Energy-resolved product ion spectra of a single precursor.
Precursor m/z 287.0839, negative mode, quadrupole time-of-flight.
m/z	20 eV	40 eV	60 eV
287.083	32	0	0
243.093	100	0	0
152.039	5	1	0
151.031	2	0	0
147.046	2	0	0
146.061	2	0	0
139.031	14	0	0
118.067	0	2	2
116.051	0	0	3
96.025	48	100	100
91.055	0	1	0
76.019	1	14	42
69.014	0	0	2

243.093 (C14H12FN2O-) is most intense at low collision energy but is overtaken by 96.025 (C5H3FN-) at high collision energy.
{"adduct": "[M-H]-", "formula": "C15H13FN2O3", "smiles": "O=C(NC(Cc1ccccc1)C(=O)O)c1cncc(F)c1"}
